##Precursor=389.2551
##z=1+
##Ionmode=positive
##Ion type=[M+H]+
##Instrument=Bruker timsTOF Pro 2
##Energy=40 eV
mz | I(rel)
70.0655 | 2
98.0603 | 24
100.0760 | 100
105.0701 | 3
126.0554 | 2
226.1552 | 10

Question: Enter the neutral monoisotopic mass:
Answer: 388.2474
Question: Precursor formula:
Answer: C21H33N4O3+
Question: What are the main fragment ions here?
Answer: 226.1552 C11H20N3O2+; 100.0760 C5H10NO+; 98.0603 C5H8NO+
Question: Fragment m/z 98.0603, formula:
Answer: C5H8NO+
Question: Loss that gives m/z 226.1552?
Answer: C10H13NO
Question: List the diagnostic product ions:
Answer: 100.0760 = methylene-morpholinium
Question: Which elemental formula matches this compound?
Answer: C21H32N4O3
Question: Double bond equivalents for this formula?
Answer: 8
Question: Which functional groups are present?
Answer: amide; tertiary amine; benzene ring; piperazine; morpholine
Question: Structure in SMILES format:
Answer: CC(NC(=O)CCN1CCN(C(=O)CN2CCOCC2)CC1)c1ccccc1
